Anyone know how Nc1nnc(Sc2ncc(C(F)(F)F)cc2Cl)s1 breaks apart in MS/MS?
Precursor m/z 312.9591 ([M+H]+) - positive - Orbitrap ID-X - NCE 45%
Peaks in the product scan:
43.0289   16.2
47.9900   3.9
59.9899   14.3
75.0008   35.0
174.9867   8.1
181.9976   8.5
196.0007   12.0
197.9923   3.9
202.0459   4.9
212.9619   56.8
213.9698   6.3
225.9700   5.4
237.0148   100.0
238.9651   5.1
243.9262   6.8
253.9760   3.1
270.9374   35.4
276.9824   8.3
312.9590   5.5
